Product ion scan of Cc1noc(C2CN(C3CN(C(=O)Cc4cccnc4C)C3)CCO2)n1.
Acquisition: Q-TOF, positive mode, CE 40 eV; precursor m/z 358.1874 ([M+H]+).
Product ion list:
83.025 116 C3H3N2O+
98.060 112 C5H8NO+
106.065 528 C7H8N+
107.073 558 C7H9N+
111.056 139 C5H7N2O+
112.076 70 C6H10NO+
124.076 129 C7H10NO+
133.076 44 C8H9N2+
134.061 999 C8H8NO+
145.077 37 C9H9N2+
146.061 52 C9H8NO+
161.072 43 C9H9N2O+
163.087 916 C9H11N2O+
170.093 37 C7H12N3O2+
182.093 214 C8H12N3O2+
189.103 121 C11H13N2O+
196.108 46 C9H14N3O2+
208.109 280 C10H14N3O2+
274.156 98 C15H20N3O2+
358.188 172 C18H24N5O3+
Ion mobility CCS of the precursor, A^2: 178.8
